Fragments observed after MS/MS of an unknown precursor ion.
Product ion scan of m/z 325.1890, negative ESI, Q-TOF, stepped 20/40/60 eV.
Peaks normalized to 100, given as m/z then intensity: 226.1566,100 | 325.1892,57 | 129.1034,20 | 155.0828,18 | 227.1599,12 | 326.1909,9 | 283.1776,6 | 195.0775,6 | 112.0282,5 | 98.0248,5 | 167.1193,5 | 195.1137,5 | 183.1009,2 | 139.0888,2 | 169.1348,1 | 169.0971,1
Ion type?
[M-H]-
Which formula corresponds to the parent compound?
C15H26N4O4
Structure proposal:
CNC(=O)C(NC(=O)C1CCCN1C(=O)CNC(C)=O)C(C)C
Compound:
(2S)-2-{[1-(2-acetamidoacetyl)pyrrolidin-2-yl]formamido}-N,3-dimethylbutanamide
